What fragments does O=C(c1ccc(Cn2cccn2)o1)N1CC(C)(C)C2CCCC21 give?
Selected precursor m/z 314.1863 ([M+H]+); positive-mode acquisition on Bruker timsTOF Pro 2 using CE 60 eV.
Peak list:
s [over 30%]: [81.0340 [C5H5O+]]
m [5 to 30%]: [79.0545 [C6H7+] / 81.0703 [C6H9+] / 96.0453 [C5H6NO+] / 108.0452 [C6H6NO+] / 109.1018 [C8H13+]]
w [up to 5%]: [77.0388 [C6H5+] / 79.0184 [C5H3O+] / 91.0546 [C7H7+] / 93.0701 [C7H9+] / 94.0653 [C6H8N+] / 95.0864 [C7H11+] / 109.0649 [C7H9O+] / 123.1177 [C9H15+] / 138.1283 [C9H16N+]]
Ion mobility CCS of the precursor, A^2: 176.0
